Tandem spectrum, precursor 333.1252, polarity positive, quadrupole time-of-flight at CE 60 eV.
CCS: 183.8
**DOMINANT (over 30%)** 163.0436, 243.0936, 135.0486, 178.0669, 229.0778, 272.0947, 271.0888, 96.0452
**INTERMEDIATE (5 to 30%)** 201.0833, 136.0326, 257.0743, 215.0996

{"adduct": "[M+H]+", "neutral_mass": "332.1172", "formula": "C17H17FN2O4", "groups": "carboxylic acid, methoxy, benzene ring, pyrimidine, aryl fluoride", "smiles": "COc1ccc(C=Cc2nc(C)c(CCC(=O)O)c(=O)[nH]2)cc1F"}
